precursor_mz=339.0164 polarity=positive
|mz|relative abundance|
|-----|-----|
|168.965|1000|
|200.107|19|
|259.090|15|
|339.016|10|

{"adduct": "[M+H]+", "formula": "C14H15BrN2OS", "fragments": "168.965 C7H6Br+", "groups": "thioether, benzene ring, pyrimidine, aryl bromide", "smiles": "CCc1c(C)[nH]c(SCc2ccc(Br)cc2)nc1=O", "instrument": "Orbitrap ID-X", "collision_energy": "30% (normalized)"}
